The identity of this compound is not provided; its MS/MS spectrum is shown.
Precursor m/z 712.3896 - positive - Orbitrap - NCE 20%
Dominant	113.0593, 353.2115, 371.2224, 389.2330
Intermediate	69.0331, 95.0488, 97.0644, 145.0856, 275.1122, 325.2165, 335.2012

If [M+NH4]+ is correct, the neutral compound is 712.3896 - 18.0338 = 694.3558 Da.
353 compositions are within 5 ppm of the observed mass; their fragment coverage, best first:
C30H55FN6O7S2 0.0 ppm, 100%
C36H53F2N2O7P -0.1 ppm, 100%
C36H54O13 -1.0 ppm, 98%
Coverage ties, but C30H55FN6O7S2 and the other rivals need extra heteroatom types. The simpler C36H54O13 is right (-1.0 ppm; RDBE 10).
With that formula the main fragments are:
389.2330 C23H33O5+, loss of C13H25NO8
371.2224 C23H31O4+, loss of C13H27NO9
353.2115 C23H29O3+, loss of C13H29NO10
145.0856 C7H13O3+, loss of C29H45NO10
113.0593 C6H9O2+, loss of C30H49NO11
Substructure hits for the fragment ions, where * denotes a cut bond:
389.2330 *OC1CCC2(C=O)C(CCC3C2CCC2(C)C(C4=CC(=O)OC4)CCC32O)C1
371.2224 *C1CCC2(C=O)C(CCC3C2CCC2(C)C(C4=CC(=O)OC4)CCC32O)C1
353.2115 *C1CCC2(C=O)C(CCC3C2CCC2(C)C(C4=CC(=O)OC4)CCC32*)C1
113.0593 *CC(*)C1=CC(=O)OC1
What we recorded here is Boivinide c, with formula C36H54O13 and SMILES COC1CC(OC2CCC3(C=O)C(CCC4C3CCC3(C)C(C5=CC(=O)OC5)CCC43O)C2)OC(C)C1OC1OC(CO)C(O)C(O)C1O.
What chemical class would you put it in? Lipids and lipid-like molecules > Steroids and steroid derivatives > Steroid lactones
